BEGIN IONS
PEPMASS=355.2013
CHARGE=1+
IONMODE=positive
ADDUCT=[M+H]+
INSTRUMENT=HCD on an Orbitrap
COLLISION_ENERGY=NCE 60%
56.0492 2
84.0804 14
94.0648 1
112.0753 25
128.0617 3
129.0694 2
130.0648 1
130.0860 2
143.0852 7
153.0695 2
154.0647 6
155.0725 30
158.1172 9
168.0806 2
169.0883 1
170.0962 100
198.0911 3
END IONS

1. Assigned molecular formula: C21H26N2O3
2. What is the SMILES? CCOC(=O)C1CCN(C(=O)Cc2cccn2-c2ccc(C)cc2)CC1
3. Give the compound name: ETHYL 1-{2-[1-(4-METHYLPHENYL)-1H-PYRROL-2-YL]ACETYL}PIPERIDINE-4-CARBOXYLATE
